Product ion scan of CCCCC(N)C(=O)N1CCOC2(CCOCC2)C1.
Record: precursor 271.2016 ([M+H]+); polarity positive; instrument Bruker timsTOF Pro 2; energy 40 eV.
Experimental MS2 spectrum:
peak_mz	I	label
67.054	7	C5H7+
69.070	11	C5H9+
79.054	5	C6H7+
86.097	100	C5H12N+
97.065	43	C6H9O+
128.108	4	C7H14NO+
140.106	3	C8H14NO+
158.118	60	C8H16NO2+
Ion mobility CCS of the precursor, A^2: 168.6
